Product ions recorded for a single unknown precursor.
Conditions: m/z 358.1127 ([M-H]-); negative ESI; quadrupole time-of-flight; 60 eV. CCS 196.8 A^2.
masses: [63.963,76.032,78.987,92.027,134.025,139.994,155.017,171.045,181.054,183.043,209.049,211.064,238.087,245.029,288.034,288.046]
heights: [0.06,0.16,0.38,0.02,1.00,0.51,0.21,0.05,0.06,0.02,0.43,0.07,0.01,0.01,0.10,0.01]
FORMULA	C19H21NO4S
GROUPS	amide; benzene ring
SMILES	CS(=O)(=O)c1ccc(C(=O)Nc2cccc(OC3CCCC3)c2)cc1
